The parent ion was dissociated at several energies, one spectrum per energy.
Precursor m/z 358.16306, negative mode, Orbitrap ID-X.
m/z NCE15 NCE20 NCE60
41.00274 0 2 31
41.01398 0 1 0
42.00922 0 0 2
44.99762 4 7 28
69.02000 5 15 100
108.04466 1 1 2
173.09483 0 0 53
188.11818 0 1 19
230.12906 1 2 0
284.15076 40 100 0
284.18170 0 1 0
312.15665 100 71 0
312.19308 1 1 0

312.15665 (C15H18N7O-) is most intense at low collision energy but is overtaken by 69.02000 (CHN4-) at high collision energy.
adduct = [M+HCOO]-
fragments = 312.15665 C15H18N7O-, 69.02000 CHN4-, 41.00274 C2HO-
formula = C15H19N7O
smiles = CC(C)c1nc2cc(NC(=O)CCn3cnnn3)ccc2n1C
